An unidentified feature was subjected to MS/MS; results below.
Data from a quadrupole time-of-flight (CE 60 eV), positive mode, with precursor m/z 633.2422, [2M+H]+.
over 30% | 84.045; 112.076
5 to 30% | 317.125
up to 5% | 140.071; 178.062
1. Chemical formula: C15H16N4O4
2. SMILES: O=[N+]([O-])c1ccc(C)c(-c2noc(C3CC(=O)N(CC)C3)n2)c1
